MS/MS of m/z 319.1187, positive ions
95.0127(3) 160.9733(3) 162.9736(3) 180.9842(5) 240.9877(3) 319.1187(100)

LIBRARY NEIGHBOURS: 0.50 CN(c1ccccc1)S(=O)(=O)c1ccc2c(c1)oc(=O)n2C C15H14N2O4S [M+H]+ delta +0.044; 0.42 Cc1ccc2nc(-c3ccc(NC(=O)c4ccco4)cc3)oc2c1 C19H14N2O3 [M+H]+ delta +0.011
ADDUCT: [M+H]+
FORMULA: C18H14N4O2
SMILES: N#Cc1cccc(-c2cn3c(n2)N(C(=O)c2ccoc2)CCC3)c1
NAME: 3-[8-(FURAN-3-CARBONYL)-5H,6H,7H,8H-IMIDAZO[1,2-A]PYRIMIDIN-2-YL]BENZONITRILE
INSTRUMENT: Orbitrap ID-X
COLLISION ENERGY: NCE 20%
